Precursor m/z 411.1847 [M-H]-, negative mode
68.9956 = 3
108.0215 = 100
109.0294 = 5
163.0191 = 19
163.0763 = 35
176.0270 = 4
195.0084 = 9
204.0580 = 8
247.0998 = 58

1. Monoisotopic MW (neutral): 412.1918
2. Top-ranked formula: C24H29ClN2O2
3. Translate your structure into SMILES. CC(C)(Cc1c[nH]c2ccc(Cl)cc12)NCCOc1ccccc1OCC1CC1
4. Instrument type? Orbitrap ID-X
5. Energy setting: 45% (normalized)
